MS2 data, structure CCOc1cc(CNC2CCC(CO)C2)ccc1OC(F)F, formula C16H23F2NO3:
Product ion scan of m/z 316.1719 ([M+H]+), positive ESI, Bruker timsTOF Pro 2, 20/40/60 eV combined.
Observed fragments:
77.039 4
105.034 4
123.045 89
151.076 61
153.035 2
201.073 100 C10H11F2O2+
316.173 29 C16H24F2NO3+
